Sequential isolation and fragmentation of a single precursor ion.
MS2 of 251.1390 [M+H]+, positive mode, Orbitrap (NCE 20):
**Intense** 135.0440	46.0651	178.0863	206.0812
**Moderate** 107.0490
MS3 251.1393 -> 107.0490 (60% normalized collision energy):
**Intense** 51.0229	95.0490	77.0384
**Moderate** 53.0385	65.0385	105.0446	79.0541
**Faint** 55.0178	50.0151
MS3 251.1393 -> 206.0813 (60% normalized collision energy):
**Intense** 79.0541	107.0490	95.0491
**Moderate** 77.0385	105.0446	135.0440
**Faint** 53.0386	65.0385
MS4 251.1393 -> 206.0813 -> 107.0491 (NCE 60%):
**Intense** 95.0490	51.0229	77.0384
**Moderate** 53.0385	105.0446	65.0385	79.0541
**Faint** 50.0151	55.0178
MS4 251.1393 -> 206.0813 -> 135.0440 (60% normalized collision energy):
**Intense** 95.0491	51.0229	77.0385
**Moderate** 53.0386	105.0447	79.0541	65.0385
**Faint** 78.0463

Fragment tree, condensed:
C13H19N2O3+ -(C6H12N2O2)-> C7H7O+
C13H19N2O3+ -(C2H7N)-> C11H12NO3+ -(C4H5NO2)-> C7H7O+
C13H19N2O3+ -(C2H7N)-> C11H12NO3+ -(C3H5NO)-> C8H7O2+
{"formula": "C13H18N2O3", "smiles": "CC(NC(=O)c1ccoc1C1CC1)C(=O)N(C)C"}
